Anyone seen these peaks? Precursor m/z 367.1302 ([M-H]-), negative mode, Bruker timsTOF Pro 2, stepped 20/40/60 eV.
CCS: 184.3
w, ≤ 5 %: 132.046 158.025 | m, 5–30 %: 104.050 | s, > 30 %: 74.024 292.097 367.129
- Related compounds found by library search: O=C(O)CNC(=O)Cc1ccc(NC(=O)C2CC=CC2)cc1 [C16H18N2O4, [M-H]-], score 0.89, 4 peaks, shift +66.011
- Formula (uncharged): C20H20N2O5
- Fragment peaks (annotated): 292.097 C18H14NO3-; 132.046 C8H6NO-; 104.050 C7H6N-; 74.024 C2H4NO2-
- What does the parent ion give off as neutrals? C2H5NO2 (glycine) to 292.097
- What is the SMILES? O=C(O)CNC(=O)Cc1ccc(NC(=O)C2OCCc3ccccc32)cc1
- What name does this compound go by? 2-{2-[4-(3,4-dihydro-1H-2-benzopyran-1-amido)phenyl]acetamido}acetic acid
